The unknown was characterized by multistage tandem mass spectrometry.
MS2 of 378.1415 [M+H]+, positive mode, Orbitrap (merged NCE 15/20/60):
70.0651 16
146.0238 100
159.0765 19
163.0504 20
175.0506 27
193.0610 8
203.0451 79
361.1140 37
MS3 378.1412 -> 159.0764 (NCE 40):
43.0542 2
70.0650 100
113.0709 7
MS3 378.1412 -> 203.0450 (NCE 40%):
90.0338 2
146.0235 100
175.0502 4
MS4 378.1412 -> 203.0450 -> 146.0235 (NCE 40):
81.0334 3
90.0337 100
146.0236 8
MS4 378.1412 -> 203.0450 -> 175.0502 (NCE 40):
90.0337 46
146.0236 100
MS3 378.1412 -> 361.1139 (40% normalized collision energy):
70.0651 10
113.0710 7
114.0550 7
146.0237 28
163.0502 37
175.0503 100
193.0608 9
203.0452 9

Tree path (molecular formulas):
C16H20N5O6+ -(C10H9N3O3)-> C6H11N2O3+
C16H20N5O6+ -(C6H13N3O3)-> C10H7N2O3+ -(C2H3NO)-> C8H4NO2+
C16H20N5O6+ -(C6H13N3O3)-> C10H7N2O3+ -(CO)-> C9H7N2O2+
C16H20N5O6+ -(H3N)-> C16H17N4O6+
Formula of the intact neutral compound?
C16H19N5O6
Structure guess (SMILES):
NC(=O)NCCCC(NC(=O)Cn1c(=O)[nH]c2ccccc2c1=O)C(=O)O
